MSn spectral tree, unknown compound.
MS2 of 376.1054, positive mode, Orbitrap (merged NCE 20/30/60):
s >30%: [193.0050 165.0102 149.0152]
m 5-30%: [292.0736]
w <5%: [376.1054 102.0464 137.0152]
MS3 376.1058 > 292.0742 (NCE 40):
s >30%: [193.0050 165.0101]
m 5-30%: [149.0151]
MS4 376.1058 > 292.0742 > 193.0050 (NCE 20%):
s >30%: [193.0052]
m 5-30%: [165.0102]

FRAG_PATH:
C18H19ClN3O4+ -(C3H4N2O)-> C15H15ClNO3+ -(C5H9NO)-> C10H6ClO2+
{"adduct": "[M+H]+", "formula": "C18H18ClN3O4", "smiles": "COC1CC(c2nnc(C)o2)N(C(=O)C2=Cc3cc(Cl)ccc3OC2)C1"}
